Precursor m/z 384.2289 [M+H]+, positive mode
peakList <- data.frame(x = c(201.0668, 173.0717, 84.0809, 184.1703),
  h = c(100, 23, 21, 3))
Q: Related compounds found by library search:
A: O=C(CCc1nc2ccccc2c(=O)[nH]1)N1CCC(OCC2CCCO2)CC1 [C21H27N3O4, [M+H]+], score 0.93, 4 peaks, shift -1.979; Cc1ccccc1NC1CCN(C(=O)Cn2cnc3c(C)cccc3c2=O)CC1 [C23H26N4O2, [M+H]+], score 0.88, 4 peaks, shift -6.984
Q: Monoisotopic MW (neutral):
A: 383.2209
Q: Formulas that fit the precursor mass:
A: C22H29N3O3 (+1.9 ppm), C20H31F2N3S (+2.5 ppm), C16H31F2N3O5 (-4.1 ppm), C12H27F6N7 (-4.1 ppm), C20H26FN7 (-4.6 ppm); 48 CHNOPSFCl formulas within 10 ppm
Q: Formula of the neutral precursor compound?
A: C22H29N3O3
Q: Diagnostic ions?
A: 84.0809 = tetrahydropyridinium (piperidine type)
Q: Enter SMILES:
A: O=C(CCc1nc2ccccc2c(=O)[nH]1)N1CCC(OC2CCCCC2)CC1
Q: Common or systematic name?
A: 2-{3-[4-(cyclohexyloxy)piperidin-1-yl]-3-oxopropyl}-3,4-dihydroquinazolin-4-one
Q: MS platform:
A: Bruker timsTOF Pro 2
Q: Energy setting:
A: 40 eV
Q: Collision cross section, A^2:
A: 203.6
